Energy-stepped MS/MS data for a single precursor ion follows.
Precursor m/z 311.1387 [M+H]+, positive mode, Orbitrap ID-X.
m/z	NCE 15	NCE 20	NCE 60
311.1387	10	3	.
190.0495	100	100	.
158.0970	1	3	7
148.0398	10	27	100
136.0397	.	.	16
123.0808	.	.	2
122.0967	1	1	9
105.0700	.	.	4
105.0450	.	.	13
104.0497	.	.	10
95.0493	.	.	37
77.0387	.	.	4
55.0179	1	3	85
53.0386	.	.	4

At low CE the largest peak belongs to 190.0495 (C10H8NO3+); by high CE, 148.0398 (C8H6NO2+) is largest.
1. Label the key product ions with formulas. 190.0495 C10H8NO3+; 148.0398 C8H6NO2+; 136.0397 C7H6NO2+; 55.0179 C3H3O+
2. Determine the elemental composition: C18H18N2O3
3. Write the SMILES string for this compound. Cc1cc(C)cc(NC(=O)CCn2c(=O)oc3ccccc32)c1
